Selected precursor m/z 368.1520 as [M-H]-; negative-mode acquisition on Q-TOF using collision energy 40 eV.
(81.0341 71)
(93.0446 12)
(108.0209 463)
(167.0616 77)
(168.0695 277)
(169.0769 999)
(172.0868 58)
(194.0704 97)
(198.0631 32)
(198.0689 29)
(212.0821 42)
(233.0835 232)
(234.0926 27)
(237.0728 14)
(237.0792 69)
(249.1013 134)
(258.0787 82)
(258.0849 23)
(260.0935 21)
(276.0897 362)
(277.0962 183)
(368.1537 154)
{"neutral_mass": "369.1590", "candidate_formulas": "C22H19N5O (+0.9 ppm), C17H19F4N5 (+4.4 ppm), C14H20FN7O4 (+8.7 ppm), C11H25Cl2N9O (+9.1 ppm); 63 CHNOPSFCl formulas within 10 ppm", "formula": "C22H19N5O", "smiles": "O=C(Nc1ccn(Cc2ccccc2)n1)c1ccc(Nc2ccncc2)cc1"}
